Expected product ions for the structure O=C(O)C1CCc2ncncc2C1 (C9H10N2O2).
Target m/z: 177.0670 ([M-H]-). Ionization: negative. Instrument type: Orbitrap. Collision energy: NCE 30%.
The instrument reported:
mid-size peaks: m/z 131.0608 [C8H7N2-]	177.0661 [C9H9N2O2-]
big peaks: m/z 117.0453 [C7H5N2-]	133.0765 [C8H9N2-]
